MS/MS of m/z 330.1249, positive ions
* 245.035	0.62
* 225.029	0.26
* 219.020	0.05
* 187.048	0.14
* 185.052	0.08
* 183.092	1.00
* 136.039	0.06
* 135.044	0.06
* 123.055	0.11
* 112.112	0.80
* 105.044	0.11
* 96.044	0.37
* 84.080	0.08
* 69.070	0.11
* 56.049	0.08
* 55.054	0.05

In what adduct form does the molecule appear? [M+H]+
Theoretical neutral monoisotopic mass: 329.1174
Suggest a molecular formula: C15H18F3N3S
Precursor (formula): C15H19F3N3S+
Major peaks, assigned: 245.035 C10H8F3N2S+; 225.029 C10H7F2N2S+; 187.048 C8H6F3N2+; 112.112 C7H14N+; 69.070 C5H9+
Deduced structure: C1CCN(CCSc2nc(C(F)(F)F)cc(C)c2C#N)CC1
Instrument: Orbitrap ID-X
CE: 60% (normalized)
